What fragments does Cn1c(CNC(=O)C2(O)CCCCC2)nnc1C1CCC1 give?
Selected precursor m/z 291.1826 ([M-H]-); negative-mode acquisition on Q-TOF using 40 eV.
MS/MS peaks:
Intense (above 30% of base peak): 95.0504 [C6H7O-] 97.0658 [C6H9O-] 136.0879 [C7H10N3-]. Moderate (5-30%): 134.0583.
CCS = 177.6
